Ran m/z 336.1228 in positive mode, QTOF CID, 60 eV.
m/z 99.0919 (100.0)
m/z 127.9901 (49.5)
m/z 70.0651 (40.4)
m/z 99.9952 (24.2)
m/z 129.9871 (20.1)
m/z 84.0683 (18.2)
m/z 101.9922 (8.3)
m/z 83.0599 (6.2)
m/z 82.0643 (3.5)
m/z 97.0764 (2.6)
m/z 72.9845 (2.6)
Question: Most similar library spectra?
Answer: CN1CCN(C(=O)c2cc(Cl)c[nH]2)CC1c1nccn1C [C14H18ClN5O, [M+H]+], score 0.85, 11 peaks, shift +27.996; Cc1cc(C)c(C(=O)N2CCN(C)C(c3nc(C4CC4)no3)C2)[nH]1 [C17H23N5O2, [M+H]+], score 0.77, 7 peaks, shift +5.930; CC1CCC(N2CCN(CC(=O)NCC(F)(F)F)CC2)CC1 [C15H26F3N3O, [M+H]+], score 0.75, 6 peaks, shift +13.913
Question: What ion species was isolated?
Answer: [M+H]+
Question: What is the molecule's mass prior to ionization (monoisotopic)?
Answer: 335.1149
Question: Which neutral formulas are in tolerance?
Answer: C15H18ClN5O2 (+1.9 ppm), C14H18N5O3P (+2.4 ppm), C14H26NO2PS2 (+3.8 ppm), C10H20F3N3O4S (+8.5 ppm); 67 CHNOPSFCl formulas within 10 ppm
Question: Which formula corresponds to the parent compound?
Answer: C15H18ClN5O2
Question: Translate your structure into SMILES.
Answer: O=C(c1cc(Cl)c[nH]1)N1CCN(Cc2noc(C3CC3)n2)CC1
